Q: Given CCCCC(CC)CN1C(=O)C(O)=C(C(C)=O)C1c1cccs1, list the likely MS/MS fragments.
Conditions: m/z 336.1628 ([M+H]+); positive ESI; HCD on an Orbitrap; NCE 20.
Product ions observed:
m/z: 336.162 294.152 252.159 224.165 179.016 154.050 137.005 130.159
Abundance: 52 237 328 286 999 80 396 29
